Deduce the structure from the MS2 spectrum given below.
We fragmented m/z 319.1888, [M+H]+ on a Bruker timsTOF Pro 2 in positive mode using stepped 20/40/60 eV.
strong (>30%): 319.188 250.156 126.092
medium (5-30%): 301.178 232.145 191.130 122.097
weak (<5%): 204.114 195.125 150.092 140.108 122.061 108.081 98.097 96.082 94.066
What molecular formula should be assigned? C15H22N6O2. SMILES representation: OC1(Cc2nc(C3CC3)no2)CCCN(CCn2cncn2)C1.
